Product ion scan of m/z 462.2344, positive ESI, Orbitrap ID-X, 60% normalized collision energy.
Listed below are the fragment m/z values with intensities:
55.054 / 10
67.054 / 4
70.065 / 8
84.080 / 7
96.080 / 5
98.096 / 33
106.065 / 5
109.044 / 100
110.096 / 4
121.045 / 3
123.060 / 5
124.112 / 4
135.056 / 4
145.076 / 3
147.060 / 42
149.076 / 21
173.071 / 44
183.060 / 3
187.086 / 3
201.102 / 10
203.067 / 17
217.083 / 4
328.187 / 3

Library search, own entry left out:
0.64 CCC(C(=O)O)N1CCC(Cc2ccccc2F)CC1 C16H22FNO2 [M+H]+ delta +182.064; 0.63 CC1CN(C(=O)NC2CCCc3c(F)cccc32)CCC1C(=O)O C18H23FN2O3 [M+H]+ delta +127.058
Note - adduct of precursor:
[M+H]+
Formulas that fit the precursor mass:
C18H35F4N5S2 (+0.3 ppm), C28H29F2N3O (-1.6 ppm), C30H33ClFN (-3.1 ppm), C25H30F3N3O2 (-4.1 ppm), C16H32F4N7O2P (-4.3 ppm); 67 CHNOPSFCl formulas within 5 ppm
MolecularFormula:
C28H29F2N3O
Assign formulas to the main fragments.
173.071 C10H9N2O+; 149.076 C10H10F+; 147.060 C10H8F+; 109.044 C7H6F+; 98.096 C6H12N+
Superclass/class:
Benzene and substituted derivatives / Diphenylmethanes
Key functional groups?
tertiary amine, benzene ring, piperidine, imidazole, aryl fluoride
Proposed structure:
O=c1[nH]c2ccccc2n1C1CCN(CCCC(c2ccc(F)cc2)c2ccc(F)cc2)CC1
State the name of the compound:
pimozide
